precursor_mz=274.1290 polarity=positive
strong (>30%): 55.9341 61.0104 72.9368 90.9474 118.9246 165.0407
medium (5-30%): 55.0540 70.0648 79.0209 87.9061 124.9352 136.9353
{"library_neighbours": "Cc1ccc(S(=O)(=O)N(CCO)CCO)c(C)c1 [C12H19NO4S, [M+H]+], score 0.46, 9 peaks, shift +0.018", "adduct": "[M+H-H2O]+", "candidate_formulas": "C9H21F3N3O2P (-0.2 ppm), C13H25NO2S2 (-1.3 ppm), C11H19F2N5S (-2.2 ppm), C13H17N5O3 (-2.9 ppm); 9 CHNOPSFCl formulas within 5 ppm", "formula": "C13H17N5O3", "rdbe": "8", "instrument": "Orbitrap ID-X", "collision_energy": "60% (normalized)"}
